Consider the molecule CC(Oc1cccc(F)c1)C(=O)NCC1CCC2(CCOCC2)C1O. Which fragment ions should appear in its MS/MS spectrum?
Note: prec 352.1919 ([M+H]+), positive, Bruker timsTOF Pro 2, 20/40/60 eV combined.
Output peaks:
77.039 14
79.054 29
81.070 13
91.055 55
93.070 12
95.029 18
105.070 46
107.086 72
109.045 14
109.101 8
111.060 14
121.102 18
133.102 45
139.056 76
151.113 100
168.139 13
184.078 20
304.171 7
334.182 78
352.191 30
